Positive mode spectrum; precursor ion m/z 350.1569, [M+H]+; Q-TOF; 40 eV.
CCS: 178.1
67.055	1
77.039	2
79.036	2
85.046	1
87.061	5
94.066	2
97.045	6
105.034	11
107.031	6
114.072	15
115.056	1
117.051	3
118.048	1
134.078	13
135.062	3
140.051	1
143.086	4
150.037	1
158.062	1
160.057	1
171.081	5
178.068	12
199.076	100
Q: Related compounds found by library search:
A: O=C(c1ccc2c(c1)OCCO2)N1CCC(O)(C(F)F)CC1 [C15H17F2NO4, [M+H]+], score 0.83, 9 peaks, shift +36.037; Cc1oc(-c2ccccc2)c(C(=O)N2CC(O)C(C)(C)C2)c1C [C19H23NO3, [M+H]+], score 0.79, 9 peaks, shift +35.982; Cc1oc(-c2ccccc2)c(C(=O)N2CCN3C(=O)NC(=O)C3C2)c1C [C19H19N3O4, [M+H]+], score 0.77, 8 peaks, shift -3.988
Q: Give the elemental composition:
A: C19H21F2NO3
Q: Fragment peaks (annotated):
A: 199.076 C13H11O2+; 178.068 C7H10F2NO2+; 134.078 C6H10F2N+; 114.072 C6H9FN+; 105.034 C7H5O+
Q: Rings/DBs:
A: 9
Q: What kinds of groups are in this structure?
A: amide, alcohol, benzene ring, piperidine, furan
Q: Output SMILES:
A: Cc1oc(-c2ccccc2)c(C(=O)N2CCC(O)(C(F)F)CC2)c1C
Q: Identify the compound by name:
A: 4-(difluoromethyl)-1-(4,5-dimethyl-2-phenylfuran-3-carbonyl)piperidin-4-ol
